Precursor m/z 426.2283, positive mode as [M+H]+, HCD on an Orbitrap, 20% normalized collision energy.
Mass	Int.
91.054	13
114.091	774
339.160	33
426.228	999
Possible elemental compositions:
C26H27N5O (-1.3 ppm), C19H32N5O4P (+4.3 ppm), C20H31F4NO4 (+4.9 ppm); 36 CHNOPSFCl formulas within 5 ppm
Best-fit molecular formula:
C26H27N5O
Ring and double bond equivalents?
16
SMILES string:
Cc1c(Cc2ccccc2)c(NCCN2CCOCC2)n2c(nc3ccccc32)c1C#N
